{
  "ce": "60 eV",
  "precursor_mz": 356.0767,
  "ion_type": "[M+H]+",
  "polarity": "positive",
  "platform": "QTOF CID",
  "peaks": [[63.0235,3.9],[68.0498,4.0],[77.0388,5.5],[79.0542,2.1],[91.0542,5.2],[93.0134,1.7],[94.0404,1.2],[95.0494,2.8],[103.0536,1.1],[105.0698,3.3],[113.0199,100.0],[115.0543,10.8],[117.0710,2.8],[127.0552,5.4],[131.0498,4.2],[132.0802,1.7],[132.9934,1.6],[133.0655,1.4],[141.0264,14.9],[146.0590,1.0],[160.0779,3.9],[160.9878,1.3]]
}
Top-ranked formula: C16H15F2NO4S. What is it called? rac-(3R,4R)-1-(3,4-difluorobenzenesulfonyl)-4-phenoxypyrrolidin-3-ol. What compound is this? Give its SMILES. O=S(=O)(c1ccc(F)c(F)c1)N1CC(O)C(Oc2ccccc2)C1.
